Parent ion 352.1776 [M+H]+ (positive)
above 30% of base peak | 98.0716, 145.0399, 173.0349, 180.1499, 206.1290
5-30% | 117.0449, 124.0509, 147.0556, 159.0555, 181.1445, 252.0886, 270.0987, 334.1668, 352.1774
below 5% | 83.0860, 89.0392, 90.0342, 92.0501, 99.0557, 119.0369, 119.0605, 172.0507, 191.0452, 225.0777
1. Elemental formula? C19H21N5O2
2. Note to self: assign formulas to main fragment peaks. 206.1290 C11H16N3O+; 180.1499 C10H18N3+; 173.0349 C9H5N2O2+; 145.0399 C8H5N2O+; 98.0716 C4H8N3+
3. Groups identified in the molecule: amide; benzene ring; pyrazole
4. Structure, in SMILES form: Cn1nc(C2CCCCC2)cc1NC(=O)c1n[nH]c2ccccc2c1=O
5. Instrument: Bruker timsTOF Pro 2
6. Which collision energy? 40 eV
7. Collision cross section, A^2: 191.7
